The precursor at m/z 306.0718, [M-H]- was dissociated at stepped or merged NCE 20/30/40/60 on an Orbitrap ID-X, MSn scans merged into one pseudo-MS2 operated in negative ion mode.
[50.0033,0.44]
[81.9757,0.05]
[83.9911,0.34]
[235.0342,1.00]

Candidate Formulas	C14H14FN3O2S (0.0 ppm), C8H14ClN7O4 (-1.6 ppm), C11H18ClF4NS (+2.0 ppm), C16H18ClNOS (-2.2 ppm), C11H15F2N3O3S (-3.7 ppm); 25 CHNOPSFCl formulas within 5 ppm
Formula	C14H14FN3O2S
Smiles	CCNC(=O)c1nc(C(=O)NCc2ccccc2F)cs1
